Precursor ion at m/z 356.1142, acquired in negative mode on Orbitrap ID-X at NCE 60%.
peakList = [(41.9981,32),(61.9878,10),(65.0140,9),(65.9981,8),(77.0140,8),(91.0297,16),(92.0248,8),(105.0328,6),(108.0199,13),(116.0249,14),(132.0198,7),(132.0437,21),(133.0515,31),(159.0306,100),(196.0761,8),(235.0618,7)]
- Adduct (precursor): [M-H]-
- Anyone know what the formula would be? C20H15N5O2
- Total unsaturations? 16
- Predicted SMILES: O=C(Nc1ccccc1)c1cccc(C(=O)Nc2ccc3nncn3c2)c1
